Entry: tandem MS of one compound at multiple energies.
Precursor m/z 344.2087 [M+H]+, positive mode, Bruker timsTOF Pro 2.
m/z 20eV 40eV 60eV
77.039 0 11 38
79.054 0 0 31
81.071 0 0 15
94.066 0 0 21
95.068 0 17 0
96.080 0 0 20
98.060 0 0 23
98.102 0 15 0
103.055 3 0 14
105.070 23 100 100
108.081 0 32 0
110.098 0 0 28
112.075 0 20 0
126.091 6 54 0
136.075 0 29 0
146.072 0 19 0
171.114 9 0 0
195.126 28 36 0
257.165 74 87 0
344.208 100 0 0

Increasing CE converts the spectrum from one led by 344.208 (C18H26N5O2+) to one led by 105.070 (C8H9+).
Q: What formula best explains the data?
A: C18H25N5O2
Q: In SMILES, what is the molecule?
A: Cc1ccc(CNC(=O)CN2CCCC(O)(Cn3ccnn3)C2)cc1
